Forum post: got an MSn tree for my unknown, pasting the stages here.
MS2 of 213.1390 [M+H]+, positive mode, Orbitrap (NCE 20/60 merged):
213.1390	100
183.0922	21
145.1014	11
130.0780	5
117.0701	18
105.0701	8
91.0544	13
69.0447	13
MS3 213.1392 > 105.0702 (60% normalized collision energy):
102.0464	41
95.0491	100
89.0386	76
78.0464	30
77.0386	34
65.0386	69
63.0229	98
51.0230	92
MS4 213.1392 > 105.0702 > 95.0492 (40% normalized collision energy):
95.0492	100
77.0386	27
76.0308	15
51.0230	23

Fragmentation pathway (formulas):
C14H17N2+ -(C6H8N2)-> C8H9+
What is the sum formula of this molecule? C14H16N2
Compound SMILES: c1ncc(C2(CC)Cc3ccccc3C2)[nH]1
What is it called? Atipamezole
